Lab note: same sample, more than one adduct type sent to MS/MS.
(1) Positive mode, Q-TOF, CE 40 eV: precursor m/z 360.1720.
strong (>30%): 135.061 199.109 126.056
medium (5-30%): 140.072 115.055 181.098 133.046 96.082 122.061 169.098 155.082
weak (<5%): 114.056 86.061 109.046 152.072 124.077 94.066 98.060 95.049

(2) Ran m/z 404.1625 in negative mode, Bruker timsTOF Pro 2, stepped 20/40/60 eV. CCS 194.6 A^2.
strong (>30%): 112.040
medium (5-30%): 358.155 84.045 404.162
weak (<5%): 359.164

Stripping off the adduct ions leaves 359.1647 from 360.1720 as [M+H]+; 359.1643 from 404.1625 as [M+HCOO]-.
Q: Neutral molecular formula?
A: C19H22FN3O3
Q: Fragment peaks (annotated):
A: from the [M+HCOO]- precursor, 358.155 C19H21FN3O3-; 112.040 C5H6NO2-; 84.045 C4H6NO-
Q: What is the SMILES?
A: CNC(=O)C1CC(=O)N(C2CN(C(=O)C3(c4ccc(F)cc4)CC3)C2)C1
